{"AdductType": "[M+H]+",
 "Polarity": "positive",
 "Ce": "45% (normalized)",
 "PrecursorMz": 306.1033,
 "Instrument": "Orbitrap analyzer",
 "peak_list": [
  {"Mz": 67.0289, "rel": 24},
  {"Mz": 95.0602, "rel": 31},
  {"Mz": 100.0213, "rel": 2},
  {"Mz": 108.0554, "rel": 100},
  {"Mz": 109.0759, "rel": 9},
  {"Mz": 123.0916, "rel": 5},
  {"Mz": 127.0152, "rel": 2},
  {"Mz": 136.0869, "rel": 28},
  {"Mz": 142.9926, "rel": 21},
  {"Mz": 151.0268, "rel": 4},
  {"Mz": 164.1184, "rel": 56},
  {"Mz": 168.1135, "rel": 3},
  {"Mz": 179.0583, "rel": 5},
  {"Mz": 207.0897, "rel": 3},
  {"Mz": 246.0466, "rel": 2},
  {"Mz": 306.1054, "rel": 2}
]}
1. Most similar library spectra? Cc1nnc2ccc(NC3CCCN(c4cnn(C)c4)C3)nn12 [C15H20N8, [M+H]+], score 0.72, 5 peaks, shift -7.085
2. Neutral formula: C11H20N3O3PS
3. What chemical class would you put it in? Organic thiophosphoric acids and derivatives / Thiophosphoric acid esters
4. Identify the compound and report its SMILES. CCN(CC)c1nc(C)cc(OP(=S)(OC)OC)n1
5. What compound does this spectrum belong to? Pirimiphos-methyl
